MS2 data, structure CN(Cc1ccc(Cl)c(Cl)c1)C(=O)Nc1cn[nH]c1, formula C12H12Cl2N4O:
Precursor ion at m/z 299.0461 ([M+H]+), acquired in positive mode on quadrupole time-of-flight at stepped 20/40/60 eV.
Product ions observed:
Intense (over 30%): m/z 110.0353 [C4H4N3O+], 158.9767 [C7H5Cl2+]
Moderate (5 to 30%): m/z 123.0000 [C7H4Cl+], 190.0190 [C8H10Cl2N+], 299.0469 [C12H13Cl2N4O+]
CCS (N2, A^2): 174.6
